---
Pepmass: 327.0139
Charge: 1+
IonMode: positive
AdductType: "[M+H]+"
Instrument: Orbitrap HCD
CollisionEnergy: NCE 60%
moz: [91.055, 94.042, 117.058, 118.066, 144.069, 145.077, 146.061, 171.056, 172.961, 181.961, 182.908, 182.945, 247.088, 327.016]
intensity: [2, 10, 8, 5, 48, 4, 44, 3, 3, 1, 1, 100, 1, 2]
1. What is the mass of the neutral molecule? 326.0055
2. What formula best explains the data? C16H11BrN2O
3. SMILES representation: c1(C(=O)Nc2cccc3ncccc23)ccccc1Br
4. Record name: 2-bromo-N-quinolin-5-ylbenzamide
